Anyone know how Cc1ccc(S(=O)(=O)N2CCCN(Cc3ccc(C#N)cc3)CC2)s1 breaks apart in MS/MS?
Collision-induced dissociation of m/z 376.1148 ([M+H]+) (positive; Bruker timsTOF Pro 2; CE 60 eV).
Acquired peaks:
mzs = np.array([70.065,85.010,89.039,97.011,98.084,113.006,116.050,143.060,145.076,157.076,160.973,171.092])
intensities = np.array([4,3,26,3,5,5,100,2,9,6,3,4])
